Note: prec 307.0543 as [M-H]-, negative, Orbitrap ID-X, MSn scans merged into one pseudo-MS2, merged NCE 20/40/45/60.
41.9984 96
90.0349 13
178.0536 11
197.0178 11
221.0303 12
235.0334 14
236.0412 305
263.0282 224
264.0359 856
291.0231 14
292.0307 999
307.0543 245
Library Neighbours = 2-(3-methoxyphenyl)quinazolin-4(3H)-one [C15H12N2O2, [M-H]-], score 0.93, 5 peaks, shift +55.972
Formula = C17H12N2O2S
Smiles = [nH]1c(-c2cccc(OC)c2)cc(-c2cccs2)c(C#N)c1=O
